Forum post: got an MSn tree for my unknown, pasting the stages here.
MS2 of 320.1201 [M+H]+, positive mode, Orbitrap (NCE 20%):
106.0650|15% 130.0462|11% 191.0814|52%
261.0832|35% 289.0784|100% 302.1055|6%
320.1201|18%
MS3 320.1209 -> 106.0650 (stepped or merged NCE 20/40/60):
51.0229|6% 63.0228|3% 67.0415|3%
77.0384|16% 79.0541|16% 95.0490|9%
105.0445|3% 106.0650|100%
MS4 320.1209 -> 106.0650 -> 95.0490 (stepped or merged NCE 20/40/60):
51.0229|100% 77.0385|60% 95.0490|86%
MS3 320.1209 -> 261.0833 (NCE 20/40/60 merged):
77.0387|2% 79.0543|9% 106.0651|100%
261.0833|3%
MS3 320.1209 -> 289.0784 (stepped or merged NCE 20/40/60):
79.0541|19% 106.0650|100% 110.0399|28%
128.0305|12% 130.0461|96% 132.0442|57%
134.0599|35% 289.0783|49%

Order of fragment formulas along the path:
C16H16F2N3O2+ -(C9H8F2N2O2)-> C7H8N+
C16H16F2N3O2+ -(C2H5NO)-> C14H11F2N2O+
C16H16F2N3O2+ -(CH5N)-> C15H11F2N2O2+
formula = C16H15F2N3O2
smiles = CNC(=O)Cc1ccc(NC(=O)Nc2c(F)cccc2F)cc1
